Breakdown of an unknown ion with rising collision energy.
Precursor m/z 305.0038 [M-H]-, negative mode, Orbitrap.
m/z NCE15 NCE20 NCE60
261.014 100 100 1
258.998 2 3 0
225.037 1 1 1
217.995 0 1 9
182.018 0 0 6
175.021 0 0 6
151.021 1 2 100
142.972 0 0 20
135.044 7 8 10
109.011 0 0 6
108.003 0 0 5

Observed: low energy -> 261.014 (C14H10ClOS-) base peak; high energy -> 151.021 (C8H7OS-) base peak.
formula: C15H11ClO3S
smiles: CC(=O)c1ccc(Sc2ccc(Cl)cc2C(=O)O)cc1
